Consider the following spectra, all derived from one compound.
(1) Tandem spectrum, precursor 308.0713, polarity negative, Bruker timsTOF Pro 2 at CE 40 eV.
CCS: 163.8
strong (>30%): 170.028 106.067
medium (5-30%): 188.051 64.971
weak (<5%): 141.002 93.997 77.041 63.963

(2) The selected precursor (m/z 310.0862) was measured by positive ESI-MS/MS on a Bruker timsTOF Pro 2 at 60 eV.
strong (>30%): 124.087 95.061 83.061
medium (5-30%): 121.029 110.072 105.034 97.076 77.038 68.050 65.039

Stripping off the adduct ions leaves 309.0786 from 308.0713 as [M-H]-, 309.0789 from 310.0862 as [M+H]+.
Formula: C13H15N3O4S
Fragments: from the [M+H]+ precursor, 124.087 C6H10N3+, 121.029 C7H5O2+, 95.061 C5H7N2+, 83.061 C4H7N2+, 77.038 C6H5+
Smiles: CN(Cc1cnn(C)c1)S(=O)(=O)c1cccc(C(=O)O)c1
